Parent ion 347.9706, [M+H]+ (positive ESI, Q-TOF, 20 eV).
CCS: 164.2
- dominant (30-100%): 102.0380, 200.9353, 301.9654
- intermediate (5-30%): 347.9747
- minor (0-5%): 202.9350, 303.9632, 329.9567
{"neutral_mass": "346.9627", "formula": "C12H11BrFNO3S", "groups": "carboxylic acid; amide; thioether; benzene ring; aryl fluoride; aryl bromide", "smiles": "O=C(NC1(C(=O)O)CCSC1)c1ccc(Br)c(F)c1"}
